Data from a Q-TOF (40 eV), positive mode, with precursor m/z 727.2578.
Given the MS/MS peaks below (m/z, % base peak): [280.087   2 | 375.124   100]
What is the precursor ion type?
[2M+Na]+
Top-ranked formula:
C19H17FN4O2
